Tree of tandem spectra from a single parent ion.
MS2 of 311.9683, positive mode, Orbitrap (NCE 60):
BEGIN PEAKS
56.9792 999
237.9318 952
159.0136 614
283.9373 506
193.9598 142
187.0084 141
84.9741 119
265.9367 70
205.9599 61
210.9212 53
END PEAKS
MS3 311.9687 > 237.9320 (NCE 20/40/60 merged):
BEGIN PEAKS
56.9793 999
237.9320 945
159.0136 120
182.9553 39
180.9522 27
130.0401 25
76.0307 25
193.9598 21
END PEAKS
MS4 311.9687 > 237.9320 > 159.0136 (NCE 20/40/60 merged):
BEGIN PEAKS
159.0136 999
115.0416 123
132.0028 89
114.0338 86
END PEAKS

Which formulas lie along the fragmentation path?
C12H11BrNO2S+ -(C3H6O2)-> C9H5BrNS+ -(Br)-> C9H5NS+
Determine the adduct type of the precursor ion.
[M+H]+
Formula:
C12H10BrNO2S
Write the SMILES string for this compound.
Brc1ccccc1-c1nc(C(=O)OCC)cs1
